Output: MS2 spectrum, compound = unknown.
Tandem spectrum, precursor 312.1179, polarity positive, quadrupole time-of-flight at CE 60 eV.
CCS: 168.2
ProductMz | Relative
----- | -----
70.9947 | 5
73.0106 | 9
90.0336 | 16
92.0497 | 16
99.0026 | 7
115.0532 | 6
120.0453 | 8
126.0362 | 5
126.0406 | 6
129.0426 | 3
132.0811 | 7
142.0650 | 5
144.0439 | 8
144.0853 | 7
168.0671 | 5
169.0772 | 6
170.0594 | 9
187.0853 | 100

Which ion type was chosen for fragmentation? [M+H-H2O]+
Formula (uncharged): C17H19N3O2S
Please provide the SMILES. Cc1cnc(C(C)NC(=O)c2ccccc2N2CCCC2=O)s1
